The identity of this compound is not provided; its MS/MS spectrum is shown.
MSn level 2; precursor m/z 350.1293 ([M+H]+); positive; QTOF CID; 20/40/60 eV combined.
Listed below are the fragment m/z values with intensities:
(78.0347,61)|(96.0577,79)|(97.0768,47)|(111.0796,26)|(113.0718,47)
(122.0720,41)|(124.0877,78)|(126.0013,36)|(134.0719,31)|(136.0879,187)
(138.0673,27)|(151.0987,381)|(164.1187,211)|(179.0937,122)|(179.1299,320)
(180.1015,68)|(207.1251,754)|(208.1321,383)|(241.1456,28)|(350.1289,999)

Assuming [M+H]+, what neutral mass results? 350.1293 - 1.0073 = 349.1220 Da.
Taking C15H19N5O3S from the 78 candidates at 10 ppm (+3.3 ppm error, RDBE 9).
Fragment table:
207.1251 C10H15N4O+, loss of C5H5NO2S
179.1299 C9H15N4+, loss of C6H5NO3S
179.0937 C8H11N4O+, loss of C7H9NO2S
164.1187 C9H14N3+, loss of C6H6N2O3S
151.0987 C7H11N4+, loss of C8H9NO3S
136.0879 C7H10N3+, loss of C8H10N2O3S
124.0877 C6H10N3+, loss of C9H10N2O3S
All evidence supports C15H19N5O3S with the connectivity CCn1nccc1N1CCCC(NS(=O)(=O)c2ccccn2)C1=O.
